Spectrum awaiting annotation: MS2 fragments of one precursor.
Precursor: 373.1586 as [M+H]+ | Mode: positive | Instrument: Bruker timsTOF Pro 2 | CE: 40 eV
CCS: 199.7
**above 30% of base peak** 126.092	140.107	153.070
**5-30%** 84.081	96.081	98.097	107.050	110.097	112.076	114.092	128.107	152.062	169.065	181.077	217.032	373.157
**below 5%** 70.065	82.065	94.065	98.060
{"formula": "C20H24N2O3S", "smiles": "O=S(=O)(NCC1CN(C2CC2)CCO1)c1ccc(-c2ccccc2)cc1", "name": "N-[(4-cyclopropylmorpholin-2-yl)methyl]-[1,1'-biphenyl]-4-sulfonamide"}
